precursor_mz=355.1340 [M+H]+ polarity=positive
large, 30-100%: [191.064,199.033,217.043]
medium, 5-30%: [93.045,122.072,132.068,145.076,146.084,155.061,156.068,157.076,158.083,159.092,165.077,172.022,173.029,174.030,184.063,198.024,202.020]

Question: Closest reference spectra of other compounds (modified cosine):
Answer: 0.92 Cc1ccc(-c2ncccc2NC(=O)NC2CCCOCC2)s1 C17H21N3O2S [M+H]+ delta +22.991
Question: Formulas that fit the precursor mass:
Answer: C11H23ClF4N4S (-0.2 ppm), C17H18N6OS (+1.3 ppm), C16H22F4O2S (-2.7 ppm), C12H18F4N6S (+4.9 ppm), C14H24FO7P (+6.7 ppm); 90 CHNOPSFCl formulas within 10 ppm
Question: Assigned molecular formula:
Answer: C17H18N6OS
Question: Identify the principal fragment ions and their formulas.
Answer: 217.043 C11H9N2OS+, 199.033 C11H7N2S+, 191.064 C10H11N2S+
Question: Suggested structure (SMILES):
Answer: Cc1cc(-c2ncccc2NC(=O)NC2CCc3ncnn3C2)cs1
Question: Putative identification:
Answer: 1-[2-(5-methylthiophen-3-yl)pyridin-3-yl]-3-{5H,6H,7H,8H-[1,2,4]triazolo[1,5-a]pyridin-6-yl}urea
Question: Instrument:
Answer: Bruker timsTOF Pro 2
Question: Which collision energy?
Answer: 60 eV
Question: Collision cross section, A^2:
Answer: 184.5
